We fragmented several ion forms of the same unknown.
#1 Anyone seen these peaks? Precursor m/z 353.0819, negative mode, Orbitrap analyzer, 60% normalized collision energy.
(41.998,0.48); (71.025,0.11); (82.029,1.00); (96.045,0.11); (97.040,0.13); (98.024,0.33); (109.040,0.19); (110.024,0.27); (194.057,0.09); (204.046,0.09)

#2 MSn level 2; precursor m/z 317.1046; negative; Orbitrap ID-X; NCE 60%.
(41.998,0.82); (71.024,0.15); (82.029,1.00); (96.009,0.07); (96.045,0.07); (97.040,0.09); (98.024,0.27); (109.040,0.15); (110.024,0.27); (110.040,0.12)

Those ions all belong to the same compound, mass 318.1125 from 353.0819 as [M+Cl]-; 318.1119 from 317.1046 as [M-H]-.
Top-ranked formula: C15H15FN4O3. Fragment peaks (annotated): from the [M+Cl]- precursor, 98.024 C4H4NO2-, 96.045 C5H6NO-, 82.029 C4H4NO-, 71.025 C2H3N2O-, 41.998 CNO-. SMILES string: Cc1noc(CNC(=O)C2CC(=O)N(c3ccc(F)cc3)C2)n1.
